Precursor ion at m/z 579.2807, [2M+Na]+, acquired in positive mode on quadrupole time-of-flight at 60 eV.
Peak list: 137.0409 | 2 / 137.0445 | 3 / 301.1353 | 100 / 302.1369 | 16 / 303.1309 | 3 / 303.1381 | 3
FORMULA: C15H22N2OS
FRAGMENTS: 301.1353 C15H22N2NaOS+
SMILES: CCC1(NC(=O)NC2CCCc3sccc32)CCC1
